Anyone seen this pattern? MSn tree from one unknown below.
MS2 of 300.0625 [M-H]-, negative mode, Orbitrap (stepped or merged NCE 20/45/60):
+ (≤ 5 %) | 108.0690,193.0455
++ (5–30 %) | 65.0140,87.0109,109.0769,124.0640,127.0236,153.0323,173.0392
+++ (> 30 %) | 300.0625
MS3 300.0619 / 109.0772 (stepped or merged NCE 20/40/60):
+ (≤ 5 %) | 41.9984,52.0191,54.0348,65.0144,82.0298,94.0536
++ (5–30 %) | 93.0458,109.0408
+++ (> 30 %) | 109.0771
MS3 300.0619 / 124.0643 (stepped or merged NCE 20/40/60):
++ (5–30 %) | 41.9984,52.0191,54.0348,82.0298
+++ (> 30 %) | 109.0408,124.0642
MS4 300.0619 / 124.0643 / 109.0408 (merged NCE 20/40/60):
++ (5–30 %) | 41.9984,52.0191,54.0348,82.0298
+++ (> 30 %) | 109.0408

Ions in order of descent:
C12H12F2N3O2S-, minus C6H3F2NO2S gives C6H9N2-
{"formula": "C12H13F2N3O2S", "smiles": "CC(C)n1cnc(S(=O)(=O)Nc2ccc(F)c(F)c2)c1"}
